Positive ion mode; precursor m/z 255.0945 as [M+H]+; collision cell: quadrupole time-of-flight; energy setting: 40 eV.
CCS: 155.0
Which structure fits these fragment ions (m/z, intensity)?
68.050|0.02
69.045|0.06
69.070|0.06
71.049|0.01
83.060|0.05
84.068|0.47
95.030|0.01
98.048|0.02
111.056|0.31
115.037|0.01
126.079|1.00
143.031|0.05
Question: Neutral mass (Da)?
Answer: 254.0867
Question: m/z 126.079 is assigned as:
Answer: C6H10N2O+
Question: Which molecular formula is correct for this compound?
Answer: C12H12F2N2O2
Question: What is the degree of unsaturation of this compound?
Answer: 7
Question: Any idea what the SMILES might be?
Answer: c1(F)ccc(F)cc1OCc1nnc(C(C)C)o1
